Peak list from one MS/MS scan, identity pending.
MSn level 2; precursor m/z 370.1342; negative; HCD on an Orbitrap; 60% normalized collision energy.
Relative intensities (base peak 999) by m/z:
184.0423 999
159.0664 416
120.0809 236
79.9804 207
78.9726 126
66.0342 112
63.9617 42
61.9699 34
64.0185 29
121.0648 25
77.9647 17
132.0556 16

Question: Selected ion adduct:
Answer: [M-H]-
Question: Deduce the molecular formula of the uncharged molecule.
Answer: C18H21N5O2S
Question: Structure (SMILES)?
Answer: c1(C)ccc(C)cc1S(=O)(=O)NCCNc1ccc(-n2cccc2)nn1
